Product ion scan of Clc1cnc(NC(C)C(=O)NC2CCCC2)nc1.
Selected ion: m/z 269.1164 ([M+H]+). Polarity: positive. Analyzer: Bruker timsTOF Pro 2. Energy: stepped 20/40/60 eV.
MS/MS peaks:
{103.006,2 112.991,5 114.011,10 115.008,3 129.022,10 130.018,8 156.033,100 184.028,21}
CCS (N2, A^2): 163.1
